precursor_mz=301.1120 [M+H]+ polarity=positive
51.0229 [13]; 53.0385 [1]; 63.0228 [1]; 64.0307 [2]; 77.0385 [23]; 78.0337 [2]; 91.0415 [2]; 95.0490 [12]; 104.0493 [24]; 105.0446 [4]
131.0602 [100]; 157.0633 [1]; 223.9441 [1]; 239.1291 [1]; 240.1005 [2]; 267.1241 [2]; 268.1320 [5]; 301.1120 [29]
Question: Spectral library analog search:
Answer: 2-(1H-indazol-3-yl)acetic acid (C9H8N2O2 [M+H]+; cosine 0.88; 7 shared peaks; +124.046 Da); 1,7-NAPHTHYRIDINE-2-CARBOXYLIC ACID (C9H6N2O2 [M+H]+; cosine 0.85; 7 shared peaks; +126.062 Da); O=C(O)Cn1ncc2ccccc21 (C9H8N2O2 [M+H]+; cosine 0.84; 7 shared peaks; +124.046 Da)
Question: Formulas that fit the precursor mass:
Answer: C15H16N4OS (+0.8 ppm), C13H18FN2O3P (+2.7 ppm), C10H20O10 (-3.1 ppm), C10H11F3N8 (-3.8 ppm), C12H14F2N4O3 (+4.4 ppm); 19 CHNOPSFCl formulas within 5 ppm
Question: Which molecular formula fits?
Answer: C15H16N4OS
Question: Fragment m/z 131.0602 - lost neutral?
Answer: C7H10N2OS
Question: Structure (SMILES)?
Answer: CCCc1cc(=O)nc(SCc2nc3ccccc3[nH]2)[nH]1
Question: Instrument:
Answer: Orbitrap ID-X, MSn scans merged into one pseudo-MS2
Question: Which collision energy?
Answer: merged NCE 20/30/40/60
